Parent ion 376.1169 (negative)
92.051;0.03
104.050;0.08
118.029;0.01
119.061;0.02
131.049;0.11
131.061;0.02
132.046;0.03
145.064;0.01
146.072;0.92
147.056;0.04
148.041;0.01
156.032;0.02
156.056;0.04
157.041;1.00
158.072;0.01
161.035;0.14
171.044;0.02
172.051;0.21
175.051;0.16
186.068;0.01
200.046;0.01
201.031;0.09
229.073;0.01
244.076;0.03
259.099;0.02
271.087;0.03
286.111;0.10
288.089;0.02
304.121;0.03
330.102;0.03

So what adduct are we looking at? [M-H]-
Identify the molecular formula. C18H15N7O3
Parent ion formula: C18H14N7O3-
Interpreted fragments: 175.051 C9H7N2O2-; 172.051 C9H6N3O-; 157.041 C9H5N2O-
In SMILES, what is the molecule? Cc1ccc(NC(=O)Cn2c(=O)[nH]c3ccccc3c2=O)cc1-n1cnnn1
Instrument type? Bruker timsTOF Pro 2
Which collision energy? 40 eV
CCS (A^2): 191.4
